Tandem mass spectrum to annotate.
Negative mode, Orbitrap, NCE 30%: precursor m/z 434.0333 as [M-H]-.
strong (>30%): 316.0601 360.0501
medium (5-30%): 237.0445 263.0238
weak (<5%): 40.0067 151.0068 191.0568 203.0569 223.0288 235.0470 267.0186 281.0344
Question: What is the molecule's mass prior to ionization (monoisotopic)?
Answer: 435.0404
Question: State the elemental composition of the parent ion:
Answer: C17H13ClN5O5S-
Question: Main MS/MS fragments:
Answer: 281.0344 C10H9N4O4S-; 263.0238 C10H7N4O3S-; 237.0445 C9H9N4O2S-; 203.0569 C9H7N4O2-; 191.0568 C8H7N4O2-
Question: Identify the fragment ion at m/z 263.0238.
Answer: C10H7N4O3S-
Question: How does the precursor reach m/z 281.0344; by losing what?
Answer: C7H4ClNO
Question: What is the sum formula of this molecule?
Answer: C17H14ClN5O5S
Question: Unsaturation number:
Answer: 13
Question: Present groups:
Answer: carboxylic acid, amide, thioether, benzene ring, pyrimidine, aryl chloride
Question: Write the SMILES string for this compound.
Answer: O=C(O)CCc1nc2c(=O)[nH]c(SCC(=O)Nc3cccc(Cl)c3)nc2[nH]c1=O
